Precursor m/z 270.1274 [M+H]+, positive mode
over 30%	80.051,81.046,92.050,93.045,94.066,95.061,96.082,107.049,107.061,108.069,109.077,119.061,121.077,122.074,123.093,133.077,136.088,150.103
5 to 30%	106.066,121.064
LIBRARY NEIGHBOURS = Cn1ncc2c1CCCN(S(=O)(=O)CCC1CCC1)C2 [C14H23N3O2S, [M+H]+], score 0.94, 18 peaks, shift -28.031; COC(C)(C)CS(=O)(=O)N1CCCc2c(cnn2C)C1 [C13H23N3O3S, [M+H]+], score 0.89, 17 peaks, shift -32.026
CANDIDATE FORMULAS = C12H19N3O2S (+1.2 ppm), C20H15N (-1.2 ppm), C10H21FNO4P (+3.3 ppm), C13H20NO3P (+7.6 ppm), C8H19N3O7 (-8.1 ppm); 19 CHNOPSFCl formulas within 10 ppm
FORMULA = C12H19N3O2S
FRAGMENTS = 150.103 C8H12N3+, 123.093 C7H11N2+, 121.077 C7H9N2+, 109.077 C6H9N2+, 107.061 C6H7N2+, 95.061 C5H7N2+, 94.066 C6H8N+, 80.051 C5H6N+
RDBE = 5
SMILES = C=CCCS(=O)(=O)N1CCCc2c(cnn2C)C1
NAME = 5-(but-3-ene-1-sulfonyl)-1-methyl-1H,4H,5H,6H,7H,8H-pyrazolo[4,3-c]azepine
INSTRUMENT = Bruker timsTOF Pro 2
COLLISION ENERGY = 60 eV
CCS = 161.6
